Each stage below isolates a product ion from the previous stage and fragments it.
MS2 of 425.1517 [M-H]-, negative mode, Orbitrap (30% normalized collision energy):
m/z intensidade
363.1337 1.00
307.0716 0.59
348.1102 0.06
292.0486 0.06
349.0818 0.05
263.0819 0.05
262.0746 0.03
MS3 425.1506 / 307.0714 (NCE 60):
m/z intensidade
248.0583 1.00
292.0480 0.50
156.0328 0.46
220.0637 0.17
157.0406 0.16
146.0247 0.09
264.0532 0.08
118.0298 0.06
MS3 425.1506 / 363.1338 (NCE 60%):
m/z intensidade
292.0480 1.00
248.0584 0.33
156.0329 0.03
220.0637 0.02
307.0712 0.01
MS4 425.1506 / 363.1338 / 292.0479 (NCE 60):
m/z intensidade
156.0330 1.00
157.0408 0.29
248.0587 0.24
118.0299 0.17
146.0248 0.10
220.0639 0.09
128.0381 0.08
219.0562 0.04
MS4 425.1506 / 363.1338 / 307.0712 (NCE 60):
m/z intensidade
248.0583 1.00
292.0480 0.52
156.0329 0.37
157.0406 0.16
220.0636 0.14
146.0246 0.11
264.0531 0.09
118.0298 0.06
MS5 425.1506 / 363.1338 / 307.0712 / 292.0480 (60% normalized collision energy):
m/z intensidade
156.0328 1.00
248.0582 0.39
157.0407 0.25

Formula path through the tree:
C23H22FN2O5-, minus C6H11FO gives C17H11N2O4-
C23H22FN2O5-, minus C2H3FO gives C21H19N2O4-, minus C4H8 gives C17H11N2O4-, minus CH3 gives C16H8N2O4-
Question: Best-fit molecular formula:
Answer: C23H23FN2O5
Question: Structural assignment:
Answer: COc1ccc2c(c1)c(C(=O)Nc1cc(C(=O)OC(C)(C)C)ccc1F)cn2C(C)=O
Question: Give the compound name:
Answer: CBP/p300-IN-1
